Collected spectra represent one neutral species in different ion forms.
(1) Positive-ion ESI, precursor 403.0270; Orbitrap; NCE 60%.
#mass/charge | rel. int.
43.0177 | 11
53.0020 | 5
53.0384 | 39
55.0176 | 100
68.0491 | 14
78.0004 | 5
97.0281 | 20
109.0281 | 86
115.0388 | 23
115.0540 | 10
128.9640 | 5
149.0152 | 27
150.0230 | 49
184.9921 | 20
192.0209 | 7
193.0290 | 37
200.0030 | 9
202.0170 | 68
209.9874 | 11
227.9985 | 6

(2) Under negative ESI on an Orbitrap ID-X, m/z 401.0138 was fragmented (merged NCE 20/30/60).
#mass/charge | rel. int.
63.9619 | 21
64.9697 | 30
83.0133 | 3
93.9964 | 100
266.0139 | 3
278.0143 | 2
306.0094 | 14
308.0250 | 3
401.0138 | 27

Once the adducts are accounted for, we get 402.0197 from 403.0270 as [M+H]+; 402.0211 from 401.0138 as [M-H]-.
Assigned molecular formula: C16H16Cl2N2O4S. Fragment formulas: from the [M+H]+ precursor, 202.0170 C7H8NO4S+, 150.0230 C9H7Cl+, 109.0281 C6H5O2+, 55.0176 C3H3O+, 53.0384 C4H5+. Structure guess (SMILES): CNS(=O)(=O)c1cc(C(=O)N2CCc3c(Cl)cc(Cl)cc3C2)c(C)o1. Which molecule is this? 4-(5,7-dichloro-1,2,3,4-tetrahydroisoquinoline-2-carbonyl)-N,5-dimethylfuran-2-sulfonamide.
